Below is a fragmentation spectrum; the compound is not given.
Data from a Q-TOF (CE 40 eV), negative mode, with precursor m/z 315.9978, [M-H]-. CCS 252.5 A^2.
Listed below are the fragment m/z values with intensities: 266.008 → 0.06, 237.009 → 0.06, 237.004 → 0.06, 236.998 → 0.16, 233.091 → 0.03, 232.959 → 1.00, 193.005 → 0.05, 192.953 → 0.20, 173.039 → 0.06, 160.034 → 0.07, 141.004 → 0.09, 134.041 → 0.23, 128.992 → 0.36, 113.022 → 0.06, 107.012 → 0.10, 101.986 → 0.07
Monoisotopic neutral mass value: 317.0037. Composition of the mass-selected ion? C11H8ClFN3O3S-. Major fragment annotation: 192.953 C6H3ClFO2S-; 128.992 C6H3ClF-. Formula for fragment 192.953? C6H3ClFO2S-. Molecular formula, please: C11H9ClFN3O3S. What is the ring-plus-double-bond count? 8. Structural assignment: c1(NS(=O)(=O)c2ccc(F)cc2Cl)ncc(OC)cn1. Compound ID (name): 2-chloro-4-fluoro-N-(5-methoxypyrimidin-2-yl)benzene-1-sulfonamide.
